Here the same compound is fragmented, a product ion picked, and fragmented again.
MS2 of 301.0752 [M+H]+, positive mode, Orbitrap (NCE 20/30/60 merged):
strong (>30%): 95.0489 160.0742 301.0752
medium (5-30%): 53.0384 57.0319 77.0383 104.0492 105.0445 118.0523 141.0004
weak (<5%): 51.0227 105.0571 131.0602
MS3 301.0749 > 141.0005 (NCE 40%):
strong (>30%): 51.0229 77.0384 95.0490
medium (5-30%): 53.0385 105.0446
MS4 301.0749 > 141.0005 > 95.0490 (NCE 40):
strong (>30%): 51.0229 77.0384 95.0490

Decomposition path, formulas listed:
C14H13N4O2S+ -(C8H8N4)-> C6H5O2S+
FORMULA	C14H12N4O2S
SMILES	Nc1nc(-c2ccccc2)nn1S(=O)(=O)c1ccccc1
